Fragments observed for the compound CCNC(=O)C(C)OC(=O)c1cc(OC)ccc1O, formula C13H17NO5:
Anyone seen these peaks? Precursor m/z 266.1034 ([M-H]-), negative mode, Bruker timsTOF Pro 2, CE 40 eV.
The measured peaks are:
79.0189:2 108.0216:100 152.0116:52 167.0345:14 179.0590:50
Ion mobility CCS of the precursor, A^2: 162.0
